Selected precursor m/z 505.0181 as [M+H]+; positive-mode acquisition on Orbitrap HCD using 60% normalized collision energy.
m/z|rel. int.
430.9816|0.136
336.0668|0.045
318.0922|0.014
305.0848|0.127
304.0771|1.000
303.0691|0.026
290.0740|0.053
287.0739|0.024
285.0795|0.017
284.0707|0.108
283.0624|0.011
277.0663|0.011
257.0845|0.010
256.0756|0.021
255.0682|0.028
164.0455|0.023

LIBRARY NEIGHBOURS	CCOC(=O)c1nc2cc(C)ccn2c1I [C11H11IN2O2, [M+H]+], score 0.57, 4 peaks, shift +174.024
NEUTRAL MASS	504.0106
FORMULA	C17H15F2IN4O4
FRAGMENTS	430.9816 C14H10F2IN4O2+; 305.0848 C14H11F2N4O2+
CLASS	Organoheterocyclic compounds > Pyridopyrimidines > Pyrido2,3-dpyrimidines
SMILES	Cn1c(=O)c(F)c(Nc2ccc(I)cc2F)c2c(=O)n(CC(O)CO)cnc21
